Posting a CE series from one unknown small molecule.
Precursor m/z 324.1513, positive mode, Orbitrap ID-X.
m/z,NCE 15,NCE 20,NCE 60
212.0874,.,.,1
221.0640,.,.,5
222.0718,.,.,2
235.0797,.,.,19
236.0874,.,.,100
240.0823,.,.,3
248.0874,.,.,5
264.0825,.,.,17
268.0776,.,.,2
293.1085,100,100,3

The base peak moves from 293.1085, C18H14FN2O+, at the lowest energy to 236.0874, C16H11FN+, at the highest.
1. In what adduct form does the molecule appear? [M+H]+
2. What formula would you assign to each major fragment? 293.1085 C18H14FN2O+; 264.0825 C17H11FNO+; 236.0874 C16H11FN+; 235.0797 C16H10FN+
3. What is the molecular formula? C19H18FN3O
4. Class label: Organoheterocyclic compounds > Indoles and derivatives > Indoles
5. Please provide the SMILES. CNCc1ccc(-c2[nH]c3cc(F)cc4c3c2CCNC4=O)cc1
6. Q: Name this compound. Rucaparib
